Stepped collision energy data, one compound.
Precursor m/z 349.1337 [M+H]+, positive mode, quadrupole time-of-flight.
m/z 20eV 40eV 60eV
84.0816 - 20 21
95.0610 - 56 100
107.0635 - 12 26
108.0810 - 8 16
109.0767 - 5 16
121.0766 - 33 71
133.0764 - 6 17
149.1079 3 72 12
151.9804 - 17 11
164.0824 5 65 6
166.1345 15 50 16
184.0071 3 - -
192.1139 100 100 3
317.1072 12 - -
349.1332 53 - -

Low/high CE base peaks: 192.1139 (C10H14N3O+) / 95.0610 (C5H7N2+).
fragments	317.1072 C15H17N4O2S+; 192.1139 C10H14N3O+; 166.1345 C9H16N3+; 164.0824 C8H10N3O+; 151.9804 C6H2NO2S+; 149.1079 C9H13N2+; 133.0764 C8H9N2+; 121.0766 C7H9N2+
formula	C16H20N4O3S
smiles	COC(=O)c1csc(NC(=O)N2CCC(c3ccnn3C)CC2)c1
